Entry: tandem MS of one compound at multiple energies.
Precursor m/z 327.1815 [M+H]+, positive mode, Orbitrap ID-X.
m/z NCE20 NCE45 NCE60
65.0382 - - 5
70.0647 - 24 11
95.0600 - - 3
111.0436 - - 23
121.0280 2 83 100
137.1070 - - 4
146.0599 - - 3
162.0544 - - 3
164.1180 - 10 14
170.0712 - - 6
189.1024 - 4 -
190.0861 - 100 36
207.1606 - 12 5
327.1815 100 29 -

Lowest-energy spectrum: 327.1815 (C18H23N4O2+) on top. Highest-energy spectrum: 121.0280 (C7H5O2+) on top.
1. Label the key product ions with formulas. 207.1606 C11H19N4+, 190.0861 C11H12NO2+, 164.1180 C9H14N3+, 121.0280 C7H5O2+, 70.0647 C4H8N+
2. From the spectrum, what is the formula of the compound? C18H22N4O2
3. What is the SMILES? c1cc(N2CCN(C(=O)c3cccc(O)c3)CC2)nc(C(C)C)n1
